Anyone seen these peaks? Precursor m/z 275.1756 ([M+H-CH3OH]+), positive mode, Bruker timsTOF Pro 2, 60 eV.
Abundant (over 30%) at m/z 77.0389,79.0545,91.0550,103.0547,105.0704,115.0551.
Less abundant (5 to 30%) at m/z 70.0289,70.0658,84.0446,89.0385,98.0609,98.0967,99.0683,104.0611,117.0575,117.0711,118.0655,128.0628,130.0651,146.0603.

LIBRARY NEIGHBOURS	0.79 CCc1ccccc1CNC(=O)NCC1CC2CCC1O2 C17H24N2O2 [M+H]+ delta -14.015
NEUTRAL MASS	306.1943
CANDIDATE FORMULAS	C17H26N2O3 (+0.6 ppm), C10H23FN8O2 (+5.7 ppm), C15H25F3N2O (+8.6 ppm); 14 CHNOPSFCl formulas within 10 ppm
FORMULA	C17H26N2O3
SMILES	O1CCN(C(=O)NCc2cccc(COC)c2)CC1(C)CC
